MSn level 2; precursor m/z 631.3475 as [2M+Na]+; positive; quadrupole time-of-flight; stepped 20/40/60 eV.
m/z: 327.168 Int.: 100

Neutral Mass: 304.1787
Formula: C17H24N2O3
Precursor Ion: C34H48N4NaO6+
